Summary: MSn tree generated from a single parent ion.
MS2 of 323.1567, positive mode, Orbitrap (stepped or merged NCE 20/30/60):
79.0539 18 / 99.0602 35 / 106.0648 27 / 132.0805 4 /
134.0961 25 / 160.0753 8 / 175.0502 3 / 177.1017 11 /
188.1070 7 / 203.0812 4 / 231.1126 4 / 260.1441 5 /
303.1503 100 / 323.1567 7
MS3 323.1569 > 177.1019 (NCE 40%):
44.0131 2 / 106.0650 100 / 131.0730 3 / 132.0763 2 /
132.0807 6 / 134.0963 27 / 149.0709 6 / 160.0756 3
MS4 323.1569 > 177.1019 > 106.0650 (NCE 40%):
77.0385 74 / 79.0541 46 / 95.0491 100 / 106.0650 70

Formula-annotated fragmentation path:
C17H21F2N2O2+ -(C7H8F2O)-> C10H13N2O+ -(C3H5NO)-> C7H8N+
Question: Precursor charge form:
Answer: [M+H]+
Question: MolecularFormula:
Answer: C17H20F2N2O2
Question: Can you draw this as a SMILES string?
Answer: NC(=O)c1cccc2c1CCCN2C(=O)C1CCC(F)(F)CC1
